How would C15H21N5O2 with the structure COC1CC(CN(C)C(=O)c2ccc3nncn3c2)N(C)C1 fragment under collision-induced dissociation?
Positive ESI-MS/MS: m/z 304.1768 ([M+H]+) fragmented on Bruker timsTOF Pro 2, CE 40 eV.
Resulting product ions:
79.055	47	C6H7+
80.050	61	C5H6N+
81.058	149	C5H7N+
82.066	114	C5H8N+
85.065	44	C5H9O+
94.066	275	C6H8N+
96.082	896	C6H10N+
114.091	59	C6H12NO+
119.025	120
128.108	995	C7H14NO+
146.035	999	C7H4N3O+
177.078	224	C8H9N4O+
CCS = 174.5
